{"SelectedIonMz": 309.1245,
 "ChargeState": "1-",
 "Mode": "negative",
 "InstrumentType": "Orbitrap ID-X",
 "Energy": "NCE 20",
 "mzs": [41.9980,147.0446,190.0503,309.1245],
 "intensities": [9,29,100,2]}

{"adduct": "[M-H]-", "candidate_formulas": "C18H18N2O3 (+0.1 ppm), C11H18N8OS (-2.1 ppm), C15H19FN2O4 (-3.6 ppm); 19 CHNOPSFCl formulas within 5 ppm", "formula": "C18H18N2O3", "fragments": "190.0503 C10H8NO3-; 147.0446 C9H7O2-; 41.9980 CNO-", "rdbe": "11", "groups": "carboxylic acid, urea, benzene ring", "smiles": "O=C(O)C(Cc1ccccc1)NC(=O)N1CCc2ccccc21"}
